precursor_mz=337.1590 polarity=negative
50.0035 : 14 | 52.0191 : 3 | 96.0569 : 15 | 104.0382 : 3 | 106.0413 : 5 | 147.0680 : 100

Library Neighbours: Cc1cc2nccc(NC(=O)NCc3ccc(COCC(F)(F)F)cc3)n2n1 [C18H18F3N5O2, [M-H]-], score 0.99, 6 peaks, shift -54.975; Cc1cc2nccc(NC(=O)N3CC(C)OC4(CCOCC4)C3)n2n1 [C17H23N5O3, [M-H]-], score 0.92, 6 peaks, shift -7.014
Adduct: [M-H]-
Neutral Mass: 338.1667
Candidate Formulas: C15H20F2N6O (-1.2 ppm), C20H22F4 (+1.5 ppm), C17H23F5O (-1.9 ppm); 22 CHNOPSFCl formulas within 5 ppm
Formula: C15H20F2N6O
Smiles: Cc1cc2nccc(NC(=O)NC3CCN(CC(F)F)CC3)n2n1
Instrument: Orbitrap ID-X
Collision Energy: NCE 60%
